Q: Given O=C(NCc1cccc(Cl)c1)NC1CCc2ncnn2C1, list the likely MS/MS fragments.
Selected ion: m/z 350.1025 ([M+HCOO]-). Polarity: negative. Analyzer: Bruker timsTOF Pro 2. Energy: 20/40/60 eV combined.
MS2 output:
Strong (above 30% of base peak): m/z 137.083 [C6H9N4-], 304.097 [C14H15ClN5O-]
Medium (5-30%): m/z 183.033 [C8H8ClN2O-]
Weak (below 5%): m/z 81.033, 96.056 [C4H6N3-], 163.062 [C7H7N4O-], 166.007 [C8H5ClNO-]
